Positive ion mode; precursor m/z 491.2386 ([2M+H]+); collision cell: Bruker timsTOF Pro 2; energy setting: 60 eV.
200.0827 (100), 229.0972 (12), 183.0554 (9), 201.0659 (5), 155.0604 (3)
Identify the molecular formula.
C13H15N3O2
Q: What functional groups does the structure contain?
ester; primary amine; benzene ring; pyrazole
Enter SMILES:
CCOC(=O)c1ccn(-c2cccc(CN)c2)n1
